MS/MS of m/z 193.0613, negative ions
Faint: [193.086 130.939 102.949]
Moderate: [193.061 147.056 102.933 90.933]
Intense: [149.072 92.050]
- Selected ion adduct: [M-H]-
- So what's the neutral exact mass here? 194.0691
- Which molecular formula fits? C9H10N2O3
- Identify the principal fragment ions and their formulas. 149.072 C8H9N2O-; 147.056 C8H7N2O-; 92.050 C6H6N-
- Class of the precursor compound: Benzene and substituted derivatives / Benzoic acids and derivatives
- NP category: Amino acids and Peptides / Small peptides / Aminoacids
- Which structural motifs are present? carboxylic acid; amide; aniline nitrogen; benzene ring
- Library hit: 4-Aminohippuric acid
- Structure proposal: Nc1ccc(C(=O)NCC(=O)O)cc1
- Which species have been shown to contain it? Daphnia magna
- Which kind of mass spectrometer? Orbitrap ID-X
- Which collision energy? NCE 30
